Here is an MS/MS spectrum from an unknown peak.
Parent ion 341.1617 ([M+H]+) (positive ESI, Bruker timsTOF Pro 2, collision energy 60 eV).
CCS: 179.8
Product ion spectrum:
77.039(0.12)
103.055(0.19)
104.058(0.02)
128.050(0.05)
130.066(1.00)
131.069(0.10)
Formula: C18H20N4O3
Smiles: COC1CC(c2nc(C)no2)N(C(=O)Cn2ccc3ccccc32)C1
